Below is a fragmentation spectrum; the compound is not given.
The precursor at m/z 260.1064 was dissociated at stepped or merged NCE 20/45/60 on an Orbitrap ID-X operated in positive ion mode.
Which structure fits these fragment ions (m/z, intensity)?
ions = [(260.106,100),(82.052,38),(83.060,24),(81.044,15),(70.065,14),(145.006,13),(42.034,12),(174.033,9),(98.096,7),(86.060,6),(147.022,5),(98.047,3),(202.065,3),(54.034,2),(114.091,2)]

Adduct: [M+H]+
Formula: C10H17N3O3S
Smiles: CC1CN(S(=O)(=O)c2cn(C)cn2)CCCO1
